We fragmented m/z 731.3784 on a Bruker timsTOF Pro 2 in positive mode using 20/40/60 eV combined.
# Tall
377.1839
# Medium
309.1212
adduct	[2M+Na]+
neutral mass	354.1943
formula	C21H26N2O3
precursor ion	C42H52N4NaO6+
fragments	377.1839 C21H26N2NaO3+, 309.1212 C16H18N2NaO3+
rdbe	10
smiles	CC(OCc1ccccc1)C(=O)NCc1cccnc1OC1CCCC1
